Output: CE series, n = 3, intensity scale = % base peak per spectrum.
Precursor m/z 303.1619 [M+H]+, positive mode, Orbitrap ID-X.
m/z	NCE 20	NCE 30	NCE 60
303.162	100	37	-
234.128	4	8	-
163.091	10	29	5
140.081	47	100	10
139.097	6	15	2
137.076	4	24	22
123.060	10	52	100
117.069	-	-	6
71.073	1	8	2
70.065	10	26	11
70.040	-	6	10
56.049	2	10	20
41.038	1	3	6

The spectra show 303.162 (C16H20FN4O+) as the strongest signal at low energy, with 123.060 (C8H8F+) taking its place at high energy.
fragments	139.097 C6H11N4+; 137.076 C9H10F+; 123.060 C8H8F+; 70.065 C4H8N+; 70.040 C2H4N3+; 56.049 C3H6N+
formula	C16H19FN4O
smiles	Cc1cc(CCC(=O)N2CC(Cn3ccnn3)C2)ccc1F
